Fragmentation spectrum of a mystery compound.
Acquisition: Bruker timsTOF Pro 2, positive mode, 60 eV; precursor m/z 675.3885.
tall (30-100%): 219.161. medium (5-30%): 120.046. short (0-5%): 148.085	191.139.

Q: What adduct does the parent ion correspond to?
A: [2M+H]+
Q: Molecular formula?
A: C19H23N5O
Q: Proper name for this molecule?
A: 1-[(3R,4R)-3-cyclopropyl-4-(3-cyclopropyl-1H-1,2,4-triazol-5-yl)pyrrolidin-1-yl]-2-(pyridin-4-yl)ethan-1-one
Q: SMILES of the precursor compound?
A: O=C(Cc1ccncc1)N1CC(c2nc(C3CC3)n[nH]2)C(C2CC2)C1
